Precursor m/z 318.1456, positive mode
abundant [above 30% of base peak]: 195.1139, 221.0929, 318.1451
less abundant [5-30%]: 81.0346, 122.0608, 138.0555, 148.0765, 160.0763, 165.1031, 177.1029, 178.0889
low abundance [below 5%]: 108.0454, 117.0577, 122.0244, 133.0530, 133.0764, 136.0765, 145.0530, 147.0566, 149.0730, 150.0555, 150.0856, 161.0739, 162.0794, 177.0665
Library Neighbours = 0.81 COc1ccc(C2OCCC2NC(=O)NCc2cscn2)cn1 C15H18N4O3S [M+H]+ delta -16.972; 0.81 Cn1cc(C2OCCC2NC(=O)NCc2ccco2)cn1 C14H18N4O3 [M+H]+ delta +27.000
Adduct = [M+H]+
Candidate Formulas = C16H19N3O4 (+2.4 ppm), C8H24ClN7O2S (-5.5 ppm), C16H20ClN5 (-7.6 ppm); 41 CHNOPSFCl formulas within 10 ppm
Formula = C16H19N3O4
Fragments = 221.0929 C11H13N2O3+; 195.1139 C10H15N2O2+; 178.0889 C10H12NO2+; 177.1029 C10H13N2O+; 165.1031 C9H13N2O+; 160.0763 C10H10NO+; 148.0765 C9H10NO+; 81.0346 C5H5O+
Rdbe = 9
Groups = methoxy; urea; pyridine; furan
Smiles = COc1ccc(C2OCCC2NC(=O)NCc2ccco2)cn1
Instrument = Bruker timsTOF Pro 2
Collision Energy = stepped 20/40/60 eV
Ccs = 171.6
